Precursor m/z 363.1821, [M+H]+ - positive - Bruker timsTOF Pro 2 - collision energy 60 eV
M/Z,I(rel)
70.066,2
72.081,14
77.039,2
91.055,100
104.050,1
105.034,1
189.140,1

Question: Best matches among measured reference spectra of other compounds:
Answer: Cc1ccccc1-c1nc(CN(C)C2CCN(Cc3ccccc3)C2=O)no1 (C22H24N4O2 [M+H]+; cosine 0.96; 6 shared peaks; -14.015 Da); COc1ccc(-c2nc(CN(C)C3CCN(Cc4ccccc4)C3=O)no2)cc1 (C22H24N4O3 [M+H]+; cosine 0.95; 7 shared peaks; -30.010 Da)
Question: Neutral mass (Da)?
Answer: 362.1743
Question: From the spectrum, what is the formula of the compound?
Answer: C21H22N4O2
Question: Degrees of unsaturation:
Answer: 13
Question: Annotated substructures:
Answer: lactam, tertiary amine, benzene ring
Question: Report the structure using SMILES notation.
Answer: CN(Cc1noc(-c2ccccc2)n1)C1CCN(Cc2ccccc2)C1=O
